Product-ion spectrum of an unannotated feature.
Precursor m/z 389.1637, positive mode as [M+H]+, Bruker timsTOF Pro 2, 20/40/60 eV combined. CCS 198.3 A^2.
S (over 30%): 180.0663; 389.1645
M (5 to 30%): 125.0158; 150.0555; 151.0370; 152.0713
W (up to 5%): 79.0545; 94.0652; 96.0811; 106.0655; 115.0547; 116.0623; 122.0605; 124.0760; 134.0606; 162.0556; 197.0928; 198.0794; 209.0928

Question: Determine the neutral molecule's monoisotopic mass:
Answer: 388.1554
Question: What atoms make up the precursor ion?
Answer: C21H26ClN2O3+
Question: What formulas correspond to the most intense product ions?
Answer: 180.0663 C9H10NO3+, 150.0555 C8H8NO2+, 125.0158 C7H6Cl+
Question: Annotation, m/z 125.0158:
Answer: C7H6Cl+
Question: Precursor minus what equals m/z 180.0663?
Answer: C12H16ClN
Question: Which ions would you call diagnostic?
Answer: 125.0158 = chlorobenzyl
Question: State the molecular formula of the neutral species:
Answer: C21H25ClN2O3
Question: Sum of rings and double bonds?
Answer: 10
Question: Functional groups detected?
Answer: amide, benzene ring, aryl chloride
Question: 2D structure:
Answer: O=C(c1coc(C2CCOCC2)n1)N1CCCCCC1c1ccc(Cl)cc1
